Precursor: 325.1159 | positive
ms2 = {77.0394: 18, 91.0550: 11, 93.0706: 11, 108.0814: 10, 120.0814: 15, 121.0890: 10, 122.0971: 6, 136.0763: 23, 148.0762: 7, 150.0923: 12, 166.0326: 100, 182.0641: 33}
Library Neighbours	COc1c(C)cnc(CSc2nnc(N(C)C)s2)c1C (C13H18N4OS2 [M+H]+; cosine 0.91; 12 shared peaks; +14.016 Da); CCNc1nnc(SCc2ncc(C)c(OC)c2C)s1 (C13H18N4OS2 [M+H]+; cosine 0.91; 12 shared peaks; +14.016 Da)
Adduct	[M+H]+
Neutral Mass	324.1079
Candidate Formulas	C14H20N4OS2 (+2.4 ppm), C8H20ClF3N6S (-7.6 ppm), C15H23Cl2FO2 (+8.4 ppm), C14H23ClFO3P (+8.9 ppm), C11H16N8O2S (-9.5 ppm); 62 CHNOPSFCl formulas within 10 ppm
Formula	C14H20N4OS2
Smiles	c1(SCc2ncc(C)c(OC)c2C)nnc(NCCC)s1
Instrument	Bruker timsTOF Pro 2
Collision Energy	60 eV
Ccs	177.6
